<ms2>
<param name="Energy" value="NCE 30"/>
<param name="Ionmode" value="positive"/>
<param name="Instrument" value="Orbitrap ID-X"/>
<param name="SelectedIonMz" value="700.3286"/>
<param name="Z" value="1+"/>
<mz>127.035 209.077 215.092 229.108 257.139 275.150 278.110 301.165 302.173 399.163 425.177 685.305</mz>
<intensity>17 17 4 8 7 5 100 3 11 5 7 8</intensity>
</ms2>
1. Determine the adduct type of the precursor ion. [M]+
2. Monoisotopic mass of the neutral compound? 700.3297
3. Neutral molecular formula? C37H42F2N8O4
4. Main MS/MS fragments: 685.305 C36H39F2N8O4+; 399.163 C21H21F2N4O2+; 278.110 C14H14F2N3O+; 275.150 C14H19N4O2+; 257.139 C14H17N4O+; 229.108 C12H13N4O+; 215.092 C11H11N4O+; 127.035 C7H5F2+
5. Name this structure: Posaconazole
6. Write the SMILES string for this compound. CCC(C(C)O)n1ncn(-c2ccc(N3CCN(c4ccc(OCC5COC(Cn6cncn6)(c6ccc(F)cc6F)C5)cc4)CC3)cc2)c1=O
